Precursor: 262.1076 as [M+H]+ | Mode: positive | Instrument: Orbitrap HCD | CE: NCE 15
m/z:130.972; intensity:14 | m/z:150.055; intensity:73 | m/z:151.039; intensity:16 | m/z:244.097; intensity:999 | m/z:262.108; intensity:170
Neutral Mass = 261.1001
Candidate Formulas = C14H15NO4 (+0.8 ppm), C7H15N7O2S (-1.8 ppm), C9H16ClN5O2 (+4.1 ppm), C15H11N5 (-4.3 ppm); 10 CHNOPSFCl formulas within 5 ppm
Formula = C14H15NO4
Fragments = 244.097 C14H14NO3+, 150.055 C8H8NO2+
Smiles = COc1cc(NC(=O)C2CC=CC2)ccc1C(=O)O
Name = 4-(cyclopent-3-ene-1-amido)-2-methoxybenzoic acid
